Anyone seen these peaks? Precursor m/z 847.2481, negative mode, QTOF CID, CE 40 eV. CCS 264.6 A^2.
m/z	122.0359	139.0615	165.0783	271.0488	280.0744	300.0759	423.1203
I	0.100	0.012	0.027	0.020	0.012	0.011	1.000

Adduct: [2M-H]-
Neutral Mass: 424.1271
Formula: C18H16F4N6O2
Smiles: O=C(CCc1nnc[nH]1)N1CCC(c2nc(-c3ccc(F)cc3)no2)(C(F)(F)F)C1
